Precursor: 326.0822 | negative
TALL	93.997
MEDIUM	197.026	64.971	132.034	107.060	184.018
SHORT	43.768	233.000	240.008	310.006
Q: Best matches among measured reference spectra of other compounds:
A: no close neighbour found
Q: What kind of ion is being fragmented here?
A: [M-H]-
Q: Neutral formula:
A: C13H17N3O5S
Q: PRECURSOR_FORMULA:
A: C13H16N3O5S-
Q: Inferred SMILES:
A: CNS(=O)(=O)c1ccc(C(=O)NC2C(=O)OCC2(C)C)cn1
Q: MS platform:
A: Bruker timsTOF Pro 2
Q: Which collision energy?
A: 60 eV
Q: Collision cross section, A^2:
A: 184.2
